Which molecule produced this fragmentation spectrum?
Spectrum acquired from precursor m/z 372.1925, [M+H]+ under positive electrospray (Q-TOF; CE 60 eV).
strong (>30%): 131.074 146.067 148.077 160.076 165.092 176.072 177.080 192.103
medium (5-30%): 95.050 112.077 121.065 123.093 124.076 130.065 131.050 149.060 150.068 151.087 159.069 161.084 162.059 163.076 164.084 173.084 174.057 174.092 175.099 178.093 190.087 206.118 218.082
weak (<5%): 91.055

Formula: C20H25N3O4
Name: 3-[2-(6,7-dimethoxy-1,2,3,4-tetrahydroisoquinolin-2-yl)-2-oxoethyl]-6-(propan-2-yl)-3,4-dihydropyrimidin-4-one
Smiles: COc1cc2c(cc1OC)CN(C(=O)Cn1cnc(C(C)C)cc1=O)CC2
